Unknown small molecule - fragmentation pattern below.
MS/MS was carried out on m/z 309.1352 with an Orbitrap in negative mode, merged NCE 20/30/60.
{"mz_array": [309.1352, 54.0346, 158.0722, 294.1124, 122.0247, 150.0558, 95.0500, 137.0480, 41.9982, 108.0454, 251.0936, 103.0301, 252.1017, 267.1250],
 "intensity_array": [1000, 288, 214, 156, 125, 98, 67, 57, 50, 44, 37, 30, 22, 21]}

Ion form [M-H]-; neutral M computed as 309.1352 + 1.0073 = 310.1425.
At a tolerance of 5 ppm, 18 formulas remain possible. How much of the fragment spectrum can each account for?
C17H18N4O2 -1.6 ppm, 100%
C8H20FN8O2P -2.0 ppm, 98%
C9H20ClFN8O -2.5 ppm, 78%
Formula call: C17H18N4O2 | -1.6 ppm | RDBE 11
Major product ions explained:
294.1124 C16H14N4O2-, loss of a methyl radical (CH3)
251.0936 C14H11N4O-, loss of C3H6O
158.0722 C9H8N3-, loss of C8H9NO2
150.0558 C8H8NO2-, loss of C9H9N3
122.0247 C6H4NO2-, loss of C11H13N3
108.0454 C6H6NO-, loss of C11H11N3O
95.0500 C6H7O-, loss of C11H10N4O
41.9982 CNO-, loss of C16H17N3O; cyanate
Substructure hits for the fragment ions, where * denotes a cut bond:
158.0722 *c1cc(-c2ccncc2)nn1C
150.0558 *CNC(=O)c1cc(C)oc1C
95.0500 *c1cc(C)oc1C
All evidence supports C17H18N4O2 with the connectivity Cc1cc(C(=O)NCc2cc(-c3ccncc3)nn2C)c(C)o1.
